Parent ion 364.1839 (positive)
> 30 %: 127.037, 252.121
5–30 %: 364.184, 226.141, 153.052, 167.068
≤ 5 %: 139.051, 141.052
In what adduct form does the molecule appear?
[M+H]+
So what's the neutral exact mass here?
363.1758
Provide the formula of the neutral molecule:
C19H23F2N3O2
MS2 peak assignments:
252.121 C14H16F2NO+, 226.141 C13H18F2N+, 167.068 C10H9F2+, 153.052 C9H7F2+, 127.037 C7H5F2+
Q: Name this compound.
4-[2-(2,4-difluorophenyl)ethyl]-N-[(5-methyl-1,2-oxazol-3-yl)methyl]piperidine-1-carboxamide
Tentative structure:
Cc1cc(CNC(=O)N2CCC(CCc3ccc(F)cc3F)CC2)no1
Instrument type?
Bruker timsTOF Pro 2
CE:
stepped 20/40/60 eV
CCS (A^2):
192.1
